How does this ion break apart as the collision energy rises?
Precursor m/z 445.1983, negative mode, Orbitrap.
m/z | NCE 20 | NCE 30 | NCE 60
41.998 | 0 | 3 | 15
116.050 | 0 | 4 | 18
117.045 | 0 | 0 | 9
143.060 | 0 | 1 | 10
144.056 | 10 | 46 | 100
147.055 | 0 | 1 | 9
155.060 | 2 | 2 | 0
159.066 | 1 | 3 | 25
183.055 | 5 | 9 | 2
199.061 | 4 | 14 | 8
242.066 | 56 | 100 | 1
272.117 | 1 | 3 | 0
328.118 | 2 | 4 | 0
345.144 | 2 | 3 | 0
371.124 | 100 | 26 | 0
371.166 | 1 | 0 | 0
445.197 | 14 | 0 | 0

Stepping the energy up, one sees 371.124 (C20H15N6O2-) lose its lead to 144.056 (C8H6N3-).
{"adduct": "[M-H]-", "formula": "C24H26N6O3", "smiles": "CC(C)(C)OC(=O)NC(Cc1c[nH]c2ccccc12)C(=O)NNc1ncnc2ccccc12"}
